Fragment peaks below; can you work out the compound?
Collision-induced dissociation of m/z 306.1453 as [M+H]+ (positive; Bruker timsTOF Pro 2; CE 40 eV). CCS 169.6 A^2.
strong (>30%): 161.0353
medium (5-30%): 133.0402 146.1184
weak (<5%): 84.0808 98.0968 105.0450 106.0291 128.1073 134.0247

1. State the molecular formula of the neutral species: C15H19N3O4
2. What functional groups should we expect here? amide, alcohol, morpholine, furan, pyrazole
3. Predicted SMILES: C(O)C1CN(C(=O)c2cc(-c3ccoc3)n[nH]2)CC(C)(C)O1
4. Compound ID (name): {4-[3-(furan-3-yl)-1H-pyrazole-5-carbonyl]-6,6-dimethylmorpholin-2-yl}methanol
